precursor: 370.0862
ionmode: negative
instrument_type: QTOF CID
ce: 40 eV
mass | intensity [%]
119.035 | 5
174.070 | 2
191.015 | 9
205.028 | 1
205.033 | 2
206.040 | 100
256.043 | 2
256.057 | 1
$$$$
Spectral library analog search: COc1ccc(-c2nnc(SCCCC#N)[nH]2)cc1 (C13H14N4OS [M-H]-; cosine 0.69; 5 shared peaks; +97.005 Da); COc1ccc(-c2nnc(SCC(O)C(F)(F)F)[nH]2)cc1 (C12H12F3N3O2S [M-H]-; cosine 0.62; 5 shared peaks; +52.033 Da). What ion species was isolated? [M-H]-. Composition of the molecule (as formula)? C18H17N3O4S. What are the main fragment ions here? 206.040 C9H8N3OS-. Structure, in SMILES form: S(c1nnc(-c2cccc(OC)c2)n1Cc1ccco1)C1CCOC1=O.
